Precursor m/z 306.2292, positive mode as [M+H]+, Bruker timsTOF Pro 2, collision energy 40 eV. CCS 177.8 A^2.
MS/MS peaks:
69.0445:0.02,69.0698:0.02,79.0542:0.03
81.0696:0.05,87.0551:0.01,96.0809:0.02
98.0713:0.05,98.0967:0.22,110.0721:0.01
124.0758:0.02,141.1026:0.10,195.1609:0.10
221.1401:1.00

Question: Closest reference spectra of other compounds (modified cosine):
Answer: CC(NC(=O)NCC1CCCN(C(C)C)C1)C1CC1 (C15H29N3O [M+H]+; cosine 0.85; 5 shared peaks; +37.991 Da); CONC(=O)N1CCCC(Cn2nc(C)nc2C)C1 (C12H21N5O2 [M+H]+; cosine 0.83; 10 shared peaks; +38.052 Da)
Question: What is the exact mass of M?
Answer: 305.2216
Question: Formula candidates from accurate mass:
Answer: C16H27N5O (+1.2 ppm), C16H35NS2 (+2.7 ppm), C14H32N3O2P (-4.2 ppm), C15H31NO5 (+5.6 ppm); 7 CHNOPSFCl formulas within 10 ppm
Question: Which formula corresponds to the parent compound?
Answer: C16H27N5O
Question: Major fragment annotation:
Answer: 221.1401 C11H17N4O+, 195.1609 C10H19N4+, 141.1026 C7H13N2O+, 98.0967 C6H12N+, 81.0696 C6H9+
Question: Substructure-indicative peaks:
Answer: 69.0698 = prenyl cation
Question: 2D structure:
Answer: CC(C)=CCNC(=O)N1CCCC(Cn2nc(C)nc2C)C1
